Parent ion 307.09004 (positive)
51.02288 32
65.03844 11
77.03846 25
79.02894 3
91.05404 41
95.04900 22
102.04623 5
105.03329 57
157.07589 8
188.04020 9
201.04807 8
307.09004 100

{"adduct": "[M+H]+", "formula": "C18H14N2OS", "smiles": "O=C(CSc1ccc(-c2ccccc2)nn1)c1ccccc1", "instrument": "Orbitrap ID-X, MSn scans merged into one pseudo-MS2", "collision_energy": "merged NCE 20/40/45/60"}
